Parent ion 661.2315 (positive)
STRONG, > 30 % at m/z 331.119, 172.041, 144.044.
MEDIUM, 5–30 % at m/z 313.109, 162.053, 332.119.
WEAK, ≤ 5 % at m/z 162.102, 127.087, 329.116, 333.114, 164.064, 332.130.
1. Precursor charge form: [2M+H]+
2. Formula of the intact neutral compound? C19H14N4O2
3. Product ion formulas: 331.119 C19H15N4O2+, 172.041 C10H6NO2+, 144.044 C9H6NO+
4. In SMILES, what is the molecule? O=C(Nc1cccc(-c2ccn[nH]2)c1)c1cc2ccccc2c(=O)[nH]1
5. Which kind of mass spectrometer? Bruker timsTOF Pro 2
6. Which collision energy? stepped 20/40/60 eV
7. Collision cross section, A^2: 263.3
